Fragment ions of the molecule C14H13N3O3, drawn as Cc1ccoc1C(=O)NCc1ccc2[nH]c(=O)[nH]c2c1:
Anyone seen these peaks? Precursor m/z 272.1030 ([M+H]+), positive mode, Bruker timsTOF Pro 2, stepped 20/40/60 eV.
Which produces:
m/z	intensity
93.053	4
109.029	25
119.061	13
138.057	5
147.056	100
